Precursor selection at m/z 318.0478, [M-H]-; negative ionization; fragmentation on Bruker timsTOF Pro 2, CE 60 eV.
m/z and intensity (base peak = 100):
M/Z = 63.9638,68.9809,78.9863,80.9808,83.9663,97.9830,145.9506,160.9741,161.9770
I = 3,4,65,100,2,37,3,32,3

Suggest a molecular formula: C12H17NO5S2. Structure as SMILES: CCCC(CNC(=O)c1ccc(S(C)(=O)=O)s1)C(=O)O.
